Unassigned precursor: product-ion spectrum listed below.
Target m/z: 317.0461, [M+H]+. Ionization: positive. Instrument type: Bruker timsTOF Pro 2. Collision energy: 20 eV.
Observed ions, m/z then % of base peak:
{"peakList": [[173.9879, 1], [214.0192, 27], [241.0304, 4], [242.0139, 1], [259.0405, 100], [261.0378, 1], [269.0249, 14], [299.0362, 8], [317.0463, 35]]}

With [M+H]+ as the ion type, we get M = 317.0461 - 1.0073 = 316.0388.
Of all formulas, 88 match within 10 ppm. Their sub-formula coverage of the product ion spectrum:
C8H11ClF2N4O5 +0.7 ppm, 99%
C13H14Cl2N2O3 +2.1 ppm, 99%
C12H14ClN2O4P +2.7 ppm, 99%
Fragment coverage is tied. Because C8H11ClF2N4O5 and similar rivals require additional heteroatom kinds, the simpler C13H14Cl2N2O3 is chosen (+2.1 ppm; RDBE 7).
Sub-formulas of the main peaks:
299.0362 C13H13Cl2N2O2+, loss of water (H2O)
269.0249 C12H11Cl2N2O+, loss of CH4O2
259.0405 C11H13Cl2N2O+, loss of C2H2O2
241.0304 C11H11Cl2N2+, loss of C2H4O3
214.0192 C10H10Cl2N+, loss of C3H5NO3
Give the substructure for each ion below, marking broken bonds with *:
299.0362 *CC(=O)NC1CCCN(c2ccc(Cl)cc2Cl)C1=O
259.0405 *NC1CCCN(c2ccc(Cl)cc2Cl)C1=O
These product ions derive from O=C(CO)NC1CCCN(c2ccc(Cl)cc2Cl)C1=O, molecular formula C13H14Cl2N2O3.
